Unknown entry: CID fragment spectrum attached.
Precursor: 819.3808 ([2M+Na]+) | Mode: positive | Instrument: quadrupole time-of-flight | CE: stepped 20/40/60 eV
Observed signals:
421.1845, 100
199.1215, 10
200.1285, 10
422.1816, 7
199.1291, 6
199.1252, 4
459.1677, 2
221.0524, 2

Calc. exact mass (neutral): 398.1954. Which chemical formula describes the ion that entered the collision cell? C42H52N8NaO8+. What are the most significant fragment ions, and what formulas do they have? 421.1845 C21H26N4NaO4+. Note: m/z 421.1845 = C21H26N4NaO4+. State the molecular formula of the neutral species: C21H26N4O4. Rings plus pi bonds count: 11. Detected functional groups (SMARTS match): carboxylic acid, urea, benzene ring, pyrrolidine, pyrazole. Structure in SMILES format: C12COCC1(C(=O)O)CN(C(=O)NCc1cn(-c3ccccc3)nc1C(C)C)C2.
